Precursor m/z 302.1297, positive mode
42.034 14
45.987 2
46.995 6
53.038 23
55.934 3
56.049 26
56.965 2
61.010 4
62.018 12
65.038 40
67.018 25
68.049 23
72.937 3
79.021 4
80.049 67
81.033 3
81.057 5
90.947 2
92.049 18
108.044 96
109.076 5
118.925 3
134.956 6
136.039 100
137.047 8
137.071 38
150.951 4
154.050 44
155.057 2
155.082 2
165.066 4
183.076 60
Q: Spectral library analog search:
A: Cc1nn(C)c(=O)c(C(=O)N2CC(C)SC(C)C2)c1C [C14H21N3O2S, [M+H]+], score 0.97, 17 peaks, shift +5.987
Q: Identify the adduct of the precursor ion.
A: [M+H]+
Q: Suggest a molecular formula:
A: C16H16FN3O2
Q: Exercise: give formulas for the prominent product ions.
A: 137.071 C7H9N2O+, 136.039 C7H6NO2+, 108.044 C6H6NO+
Q: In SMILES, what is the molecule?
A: Cc1nn(C)c(=O)c(C(=O)N2CCc3cccc(F)c32)c1C
Q: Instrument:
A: Orbitrap ID-X
Q: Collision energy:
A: NCE 60
